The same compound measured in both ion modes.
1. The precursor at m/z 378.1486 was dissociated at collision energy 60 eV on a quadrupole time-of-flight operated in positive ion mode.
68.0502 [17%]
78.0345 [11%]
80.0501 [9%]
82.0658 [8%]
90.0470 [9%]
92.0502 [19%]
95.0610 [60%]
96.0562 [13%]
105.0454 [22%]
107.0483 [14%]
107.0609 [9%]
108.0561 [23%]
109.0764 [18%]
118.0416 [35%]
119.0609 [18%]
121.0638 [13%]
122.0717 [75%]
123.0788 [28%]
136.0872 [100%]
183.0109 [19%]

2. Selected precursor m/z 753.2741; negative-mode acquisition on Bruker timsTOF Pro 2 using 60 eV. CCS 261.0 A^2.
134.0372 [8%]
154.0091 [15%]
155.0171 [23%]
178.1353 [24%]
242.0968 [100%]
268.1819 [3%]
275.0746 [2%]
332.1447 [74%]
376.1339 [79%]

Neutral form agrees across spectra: 377.1413 from 378.1486 as [M+H]+, 377.1407 from 753.2741 as [2M-H]-.
Formula: C18H23N3O4S
Fragments: from the [M+H]+ precursor, 136.0872 C7H10N3+; 122.0717 C6H8N3+; 118.0416 C6H4N3+; 105.0454 C6H5N2+; 92.0502 C6H6N+
Name: 3-{[5-cyclopropyl-1-(2-methylpropyl)-1H-pyrazol-4-yl]sulfamoyl}-4-methylbenzoic acid
Smiles: Cc1ccc(C(=O)O)cc1S(=O)(=O)Nc1cnn(CC(C)C)c1C1CC1
